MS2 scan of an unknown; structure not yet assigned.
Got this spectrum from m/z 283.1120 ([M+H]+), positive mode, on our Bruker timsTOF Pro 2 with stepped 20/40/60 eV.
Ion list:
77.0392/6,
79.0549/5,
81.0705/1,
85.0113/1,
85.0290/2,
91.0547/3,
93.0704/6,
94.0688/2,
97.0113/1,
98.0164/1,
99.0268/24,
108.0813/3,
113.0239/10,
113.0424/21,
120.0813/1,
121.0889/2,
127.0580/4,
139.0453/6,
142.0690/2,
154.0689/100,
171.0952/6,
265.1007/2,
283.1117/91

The [M+H]+ assignment implies a neutral mass of 283.1120 - 1.0073 = 282.1047 Da.
At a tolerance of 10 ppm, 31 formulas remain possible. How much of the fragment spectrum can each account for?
C10H19FN2O4S -0.8 ppm, 92%
C13H18N2O3S +3.2 ppm, 97%
C11H15FN6S -5.6 ppm, 91%
C7H19N6O2PS +6.9 ppm, 92%
Since C13H18N2O3S explains more fragment intensity than any rival, it was chosen (+3.2 ppm, RDBE 6).
Diagnostic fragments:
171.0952 C8H15N2S+, loss of C5H4O3
154.0689 C8H12NS+, loss of C5H7NO3
139.0453 C7H9NS+, loss of C6H10NO3
113.0239 C5H5O3+, loss of C8H14N2S
Putative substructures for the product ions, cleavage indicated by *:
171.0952 *NCc1nc(C(C)(C)C)cs1
154.0689 *Cc1nc(C(C)(C)C)cs1
139.0453 *c1nc(C(C)(C)C)cs1
113.0239 *C(=O)C1CC1C(=O)O
Record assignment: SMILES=C(=O)(O)C1CC1C(=O)NCc1nc(C(C)(C)C)cs1; formula=C13H18N2O3S
